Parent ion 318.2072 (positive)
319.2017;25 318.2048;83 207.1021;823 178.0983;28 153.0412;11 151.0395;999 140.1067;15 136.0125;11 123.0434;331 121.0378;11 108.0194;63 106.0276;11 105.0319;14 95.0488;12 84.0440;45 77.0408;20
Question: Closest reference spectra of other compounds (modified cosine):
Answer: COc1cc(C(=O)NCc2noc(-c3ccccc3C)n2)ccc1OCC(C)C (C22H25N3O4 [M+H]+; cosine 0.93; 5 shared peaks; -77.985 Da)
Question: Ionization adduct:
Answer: [M+H-NH3]+
Question: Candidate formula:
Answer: C19H30N2O3
Question: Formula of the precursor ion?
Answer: C19H28NO3+
Question: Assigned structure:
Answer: COc1cc(C(=O)N2CCCC(C(C)N)C2)ccc1OCC(C)C
Question: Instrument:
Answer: Bruker timsTOF Pro 2
Question: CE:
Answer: stepped 20/40/60 eV
Question: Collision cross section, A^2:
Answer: 182.5
